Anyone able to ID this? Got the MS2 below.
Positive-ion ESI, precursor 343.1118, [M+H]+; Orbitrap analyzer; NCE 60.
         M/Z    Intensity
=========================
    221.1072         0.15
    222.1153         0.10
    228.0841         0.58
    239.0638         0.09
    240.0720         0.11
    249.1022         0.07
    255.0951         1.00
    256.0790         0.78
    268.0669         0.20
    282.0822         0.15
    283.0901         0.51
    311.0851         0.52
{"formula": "C18H18N2O3S", "smiles": "COC(=O)c1sc2nc3c(c(-c4ccc(C)o4)c2c1N)CCCC3", "name": "methyl 3-amino-4-(5-methyl-2-furyl)-5,6,7,8-tetrahydrothieno[2,3-b]quinoline-2-carboxylate"}
